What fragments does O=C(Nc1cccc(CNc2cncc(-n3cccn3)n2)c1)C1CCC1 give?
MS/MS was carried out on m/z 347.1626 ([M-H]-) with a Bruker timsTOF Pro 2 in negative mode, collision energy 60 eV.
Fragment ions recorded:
- major: 133.0525 160.0630 [C7H6N5-]
- moderate: 65.0146 [C3HN2-] 67.0311 [C3H3N2-] 92.0255 [C4H2N3-] 98.0609 [C5H8NO-] 105.0334 [C7H5O-] 118.0404 119.0605 [C7H7N2-] 132.0443 [C8H6NO-] 145.0524 [C7H5N4-] 146.0607 [C9H8NO-] 159.0694 [C8H7N4-]
- minor: 187.0998 238.1088 291.0997 [C15H11N6O-]
